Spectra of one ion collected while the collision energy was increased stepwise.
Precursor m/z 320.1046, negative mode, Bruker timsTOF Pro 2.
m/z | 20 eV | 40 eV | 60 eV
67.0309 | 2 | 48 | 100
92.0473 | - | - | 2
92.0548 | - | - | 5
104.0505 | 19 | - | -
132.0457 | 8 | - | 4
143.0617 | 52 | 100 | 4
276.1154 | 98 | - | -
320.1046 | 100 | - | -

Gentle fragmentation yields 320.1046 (C18H14N3O3-) as the main ion, while stronger fragmentation makes 67.0309 (C3H3N2-) the main ion.
ADDUCT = [M-H]-
FRAGMENTS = 276.1154 C17H14N3O-; 143.0617 C9H7N2-; 104.0505 C7H6N-; 67.0309 C3H3N2-
FORMULA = C18H15N3O3
SMILES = O=C(O)c1cccc(CNC(=O)c2cccc(-n3ccnc3)c2)c1
